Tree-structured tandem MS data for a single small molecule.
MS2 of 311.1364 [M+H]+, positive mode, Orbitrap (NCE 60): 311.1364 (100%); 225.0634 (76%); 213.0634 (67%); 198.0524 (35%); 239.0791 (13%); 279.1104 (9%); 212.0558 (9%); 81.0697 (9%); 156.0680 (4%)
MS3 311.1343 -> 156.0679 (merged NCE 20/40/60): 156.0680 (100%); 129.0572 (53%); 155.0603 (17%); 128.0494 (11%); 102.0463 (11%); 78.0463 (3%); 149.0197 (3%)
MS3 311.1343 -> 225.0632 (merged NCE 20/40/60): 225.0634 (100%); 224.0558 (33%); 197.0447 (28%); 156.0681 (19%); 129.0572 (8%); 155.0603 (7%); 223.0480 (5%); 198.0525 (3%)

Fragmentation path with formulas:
C16H18F3N2O+ -(C6H10F3O)-> C10H8N2+
C16H18F3N2O+ -(C5H10O)-> C11H8F3N2+
formula: C16H17F3N2O
smiles: OCC1CCCN(c2ccnc3cc(C(F)(F)F)ccc23)C1
